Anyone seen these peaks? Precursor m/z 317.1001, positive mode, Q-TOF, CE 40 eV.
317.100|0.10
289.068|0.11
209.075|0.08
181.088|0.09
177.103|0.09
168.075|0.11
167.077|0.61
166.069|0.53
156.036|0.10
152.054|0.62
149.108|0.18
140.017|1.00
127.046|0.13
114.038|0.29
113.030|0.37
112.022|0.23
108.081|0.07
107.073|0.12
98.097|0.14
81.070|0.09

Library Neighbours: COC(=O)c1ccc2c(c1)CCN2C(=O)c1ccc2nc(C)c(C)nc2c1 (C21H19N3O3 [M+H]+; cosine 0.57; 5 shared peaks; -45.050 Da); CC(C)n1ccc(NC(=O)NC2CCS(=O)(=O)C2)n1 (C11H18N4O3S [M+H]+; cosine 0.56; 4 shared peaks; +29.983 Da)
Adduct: [M+H]+
Candidate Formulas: C9H19F2N4O2PS (-2.0 ppm), C12H17ClN4O4 (-3.2 ppm), C13H20N2O3S2 (+4.1 ppm), C18H20OS2 (-8.6 ppm); 66 CHNOPSFCl formulas within 10 ppm
Formula: C13H20N2O3S2
Fragments: 289.068 C11H17N2O3S2+, 156.036 C6H8N2OS+, 140.017 C6H6NOS+, 114.038 C5H8NS+, 113.030 C5H7NS+, 112.022 C5H6NS+, 107.073 C7H9N+, 98.097 C6H12N+
Smiles: s1c(C)nc(C)c1C(=O)NCC1(CS(C)(=O)=O)CCC1
